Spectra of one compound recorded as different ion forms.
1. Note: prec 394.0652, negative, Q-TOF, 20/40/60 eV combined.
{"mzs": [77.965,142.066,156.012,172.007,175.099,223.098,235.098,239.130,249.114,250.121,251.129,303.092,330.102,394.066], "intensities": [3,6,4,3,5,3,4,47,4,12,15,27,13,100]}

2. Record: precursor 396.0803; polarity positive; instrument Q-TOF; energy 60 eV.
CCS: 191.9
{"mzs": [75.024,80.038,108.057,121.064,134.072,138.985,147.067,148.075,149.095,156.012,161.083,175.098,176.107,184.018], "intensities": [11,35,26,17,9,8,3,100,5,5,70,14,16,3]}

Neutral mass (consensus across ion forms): 395.0725 from 394.0652 as [M-H]-; 395.0730 from 396.0803 as [M+H]+
FORMULA: C15H17N5O4S2
FRAGMENTS: from the [M-H]- precursor, 303.092 C14H15N4O2S-; 175.099 C9H11N4-; 156.012 C6H6NO2S-; 77.965 NO2S-
SMILES: CC(C)c1nnc2ccc(NS(=O)(=O)c3ccc(S(N)(=O)=O)cc3)cn12
NAME: N1-[3-(propan-2-yl)-[1,2,4]triazolo[4,3-a]pyridin-6-yl]benzene-1,4-disulfonamide
